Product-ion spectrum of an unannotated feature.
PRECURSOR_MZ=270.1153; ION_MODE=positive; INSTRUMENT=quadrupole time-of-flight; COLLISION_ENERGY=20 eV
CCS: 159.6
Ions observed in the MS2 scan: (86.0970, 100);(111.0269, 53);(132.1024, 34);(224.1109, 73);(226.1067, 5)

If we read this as [M+H]+, the neutral should be 270.1153 - 1.0073 = 269.1080 Da.
18 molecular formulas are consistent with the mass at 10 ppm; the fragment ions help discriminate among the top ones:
C7H20N5O2PS +1.8 ppm, 98%
C13H19NO3S -2.0 ppm, 98%
C10H17F2NO5 +2.0 ppm, 98%
C8H14F3N5O2 -7.2 ppm, 100%
C9H18F2N3O2P -9.1 ppm, 100%
Fragments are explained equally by C13H19NO3S and C8H14F3N5O2; identified formula C13H19NO3S (-2.0 ppm, RDBE 5).
Fragment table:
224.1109 C12H18NOS+, loss of formic acid (or H2O + CO) (CH2O2)
132.1024 C6H14NO2+, loss of C7H6OS
111.0269 C6H7S+, loss of C7H13NO3
86.0970 C5H12N+, loss of C8H8O3S; leucine/isoleucine immonium
Fragment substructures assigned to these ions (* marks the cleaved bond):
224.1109 *C(NC(=O)Cc1ccc(C)s1)C(C)CC
132.1024 *NC(C(=O)O)C(C)CC
111.0269 *Cc1ccc(C)s1
86.0970 *NC(*)C(C)CC
It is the C13H19NO3S compound drawn as CCC(C)C(NC(=O)Cc1ccc(C)s1)C(=O)O.
